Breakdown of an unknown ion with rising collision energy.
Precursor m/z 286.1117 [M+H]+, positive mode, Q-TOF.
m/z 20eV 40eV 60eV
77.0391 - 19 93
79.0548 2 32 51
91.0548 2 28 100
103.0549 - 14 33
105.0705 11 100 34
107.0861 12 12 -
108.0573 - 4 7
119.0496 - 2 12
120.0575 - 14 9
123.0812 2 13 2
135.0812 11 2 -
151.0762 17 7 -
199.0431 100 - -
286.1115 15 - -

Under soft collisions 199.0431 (C9H11O3S+) leads; under hard collisions 91.0548 (C7H7+) leads.
Assign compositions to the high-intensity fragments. 199.0431 C9H11O3S+; 135.0812 C9H11O+; 123.0812 C8H11O+; 120.0575 C8H8O+; 119.0496 C8H7O+; 107.0861 C8H11+; 105.0705 C8H9+; 103.0549 C8H7+
Give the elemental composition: C13H19NO4S
What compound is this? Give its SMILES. COc1cc(C)c(C)cc1S(=O)(=O)N1CCOCC1
